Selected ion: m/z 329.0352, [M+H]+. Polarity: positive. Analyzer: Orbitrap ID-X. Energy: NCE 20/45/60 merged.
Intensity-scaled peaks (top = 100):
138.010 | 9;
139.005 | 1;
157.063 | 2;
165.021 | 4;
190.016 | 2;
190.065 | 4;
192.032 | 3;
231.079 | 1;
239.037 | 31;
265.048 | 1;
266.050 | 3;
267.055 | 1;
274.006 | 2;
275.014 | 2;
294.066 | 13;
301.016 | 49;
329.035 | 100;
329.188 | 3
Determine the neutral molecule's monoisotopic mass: 328.0283. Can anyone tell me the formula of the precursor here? C16H11Cl2N4+. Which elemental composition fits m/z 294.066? C16H11ClN4+. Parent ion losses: Cl (a chlorine radical) to 294.066. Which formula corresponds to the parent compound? C16H10Cl2N4. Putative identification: 1-Desmethyl Triazolam. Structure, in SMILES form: c1(C2=NCc3nncn3-c3ccc(Cl)cc32)ccccc1Cl.
